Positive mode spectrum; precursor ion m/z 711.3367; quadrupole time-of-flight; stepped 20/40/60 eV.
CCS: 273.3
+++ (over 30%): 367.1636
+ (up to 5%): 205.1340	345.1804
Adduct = [2M+Na]+
Neutral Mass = 344.1736
Precursor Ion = C38H48N4NaO8+
Formula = C19H24N2O4
Smiles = O=C(c1oc(C)cc1C)N(CCNC(=O)c1oc(C)cc1C)C1CC1
